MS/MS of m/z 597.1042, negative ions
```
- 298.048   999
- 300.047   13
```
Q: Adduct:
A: [2M-H]-
Q: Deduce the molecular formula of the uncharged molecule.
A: C13H14ClNO5
Q: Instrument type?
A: Bruker timsTOF Pro 2
Q: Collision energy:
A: 20 eV
Q: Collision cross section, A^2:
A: 220.0
